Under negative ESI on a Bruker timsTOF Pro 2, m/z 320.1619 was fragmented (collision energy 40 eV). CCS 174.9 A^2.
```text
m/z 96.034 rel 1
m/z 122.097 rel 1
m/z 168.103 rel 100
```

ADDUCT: [M-H]-
NEUTRAL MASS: 321.1689
FORMULA: C16H23N3O4
SMILES: Cc1cc(NC(=O)CCN2C(C(=O)O)CC3CCCCC32)no1
